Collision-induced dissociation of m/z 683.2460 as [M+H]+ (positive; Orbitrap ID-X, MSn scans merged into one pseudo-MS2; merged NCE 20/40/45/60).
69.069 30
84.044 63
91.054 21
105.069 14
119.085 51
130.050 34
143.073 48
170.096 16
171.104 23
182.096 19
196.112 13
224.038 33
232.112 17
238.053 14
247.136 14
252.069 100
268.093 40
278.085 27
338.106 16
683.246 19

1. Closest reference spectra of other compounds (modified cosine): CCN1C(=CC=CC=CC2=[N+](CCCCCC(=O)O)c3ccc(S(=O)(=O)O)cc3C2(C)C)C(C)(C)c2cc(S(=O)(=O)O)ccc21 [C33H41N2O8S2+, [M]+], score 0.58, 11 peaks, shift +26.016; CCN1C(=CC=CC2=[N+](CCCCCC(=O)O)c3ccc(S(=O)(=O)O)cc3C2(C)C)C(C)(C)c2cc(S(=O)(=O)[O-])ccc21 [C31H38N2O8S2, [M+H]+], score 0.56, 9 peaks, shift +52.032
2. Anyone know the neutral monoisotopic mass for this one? 682.2383
3. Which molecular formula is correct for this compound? C35H42N2O8S2
4. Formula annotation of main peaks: 278.085 C14H16NO3S+, 252.069 C12H14NO3S+, 224.038 C10H10NO3S+, 171.104 C12H13N+, 143.073 C10H9N+, 119.085 C9H11+, 91.054 C7H7+, 69.069 C5H9+
5. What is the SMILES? C(CCC[N+]1=C(C=CC=CC=CC=C2N(CC)c3ccc(S(=O)(=O)[O-])cc3C2(C)C)C(C)(C)c2cc(S(=O)(=O)O)ccc21)CC(=O)O
